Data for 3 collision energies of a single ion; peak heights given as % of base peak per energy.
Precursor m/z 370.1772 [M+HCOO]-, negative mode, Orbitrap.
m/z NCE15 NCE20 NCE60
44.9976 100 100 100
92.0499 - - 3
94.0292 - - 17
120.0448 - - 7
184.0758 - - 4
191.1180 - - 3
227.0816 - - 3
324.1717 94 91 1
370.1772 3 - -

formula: C19H23N3O2
smiles: O=C(NCc1ccccc1)c1ccc(=O)n(CCN2CCCC2)c1
name: N-BENZYL-6-OXO-1-[2-(PYRROLIDIN-1-YL)ETHYL]-1,6-DIHYDROPYRIDINE-3-CARBOXAMIDE
